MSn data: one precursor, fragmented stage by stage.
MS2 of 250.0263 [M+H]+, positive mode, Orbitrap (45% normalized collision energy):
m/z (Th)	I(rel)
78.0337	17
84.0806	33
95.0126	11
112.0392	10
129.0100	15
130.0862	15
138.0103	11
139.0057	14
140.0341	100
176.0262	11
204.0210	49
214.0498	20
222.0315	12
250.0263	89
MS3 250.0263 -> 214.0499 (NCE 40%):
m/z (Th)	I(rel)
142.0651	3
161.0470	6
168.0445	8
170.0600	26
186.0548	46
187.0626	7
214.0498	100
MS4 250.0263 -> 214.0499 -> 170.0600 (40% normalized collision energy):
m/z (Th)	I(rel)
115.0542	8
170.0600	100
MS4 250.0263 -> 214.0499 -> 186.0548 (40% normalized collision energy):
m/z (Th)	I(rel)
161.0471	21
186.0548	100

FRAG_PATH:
C12H9ClNO3+ -(ClH)-> C12H8NO3+ -(CO2)-> C11H8NO+
C12H9ClNO3+ -(ClH)-> C12H8NO3+ -(CO)-> C11H8NO2+
{"formula": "C12H8ClNO3", "smiles": "C(=O)(O)c1ccc(=O)n(-c2cccc(Cl)c2)c1"}
